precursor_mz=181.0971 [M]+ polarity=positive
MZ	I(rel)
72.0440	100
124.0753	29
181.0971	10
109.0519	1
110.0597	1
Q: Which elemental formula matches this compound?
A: C9H13N2O2+
Q: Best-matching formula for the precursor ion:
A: C9H13N2O2+
Q: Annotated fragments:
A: 72.0440 C3H6NO+
Q: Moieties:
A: carbamate; pyridine
Q: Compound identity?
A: pyridostigmine
Q: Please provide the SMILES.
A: CN(C)C(=O)Oc1ccc[n+](C)c1
Q: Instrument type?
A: Orbitrap ID-X
Q: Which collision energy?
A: NCE 30
